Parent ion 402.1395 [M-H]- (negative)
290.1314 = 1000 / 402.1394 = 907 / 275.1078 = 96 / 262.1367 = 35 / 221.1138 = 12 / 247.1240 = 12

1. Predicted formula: C21H23ClFN3O2
2. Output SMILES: CC(NC(=O)c1ccccc1Cl)C(=O)NCC1CCN(c2ccc(F)cc2)C1
3. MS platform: Bruker timsTOF Pro 2
4. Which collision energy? 20/40/60 eV combined
5. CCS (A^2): 194.8
